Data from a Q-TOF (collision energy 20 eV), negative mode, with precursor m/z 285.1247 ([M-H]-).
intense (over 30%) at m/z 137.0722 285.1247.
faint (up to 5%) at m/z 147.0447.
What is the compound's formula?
C16H18N2O3
DBE:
9
Write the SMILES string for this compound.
Cc1ccc(C(=O)NC(CC(=O)O)c2ccccc2)n1C
Substance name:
3-[(1,5-dimethyl-1H-pyrrol-2-yl)formamido]-3-phenylpropanoic acid
